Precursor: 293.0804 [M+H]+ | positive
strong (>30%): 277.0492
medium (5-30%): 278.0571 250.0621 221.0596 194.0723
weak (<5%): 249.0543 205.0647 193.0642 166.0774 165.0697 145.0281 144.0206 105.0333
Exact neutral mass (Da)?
292.0736
Predicted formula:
C18H12O4
Substructure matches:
methoxy; benzene ring; furan
State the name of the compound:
Karanjin
2D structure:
COc1c(-c2ccccc2)oc2c(ccc3occc32)c1=O
Organism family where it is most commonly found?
Fabaceae
MS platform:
Orbitrap ID-X
Energy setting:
NCE 60
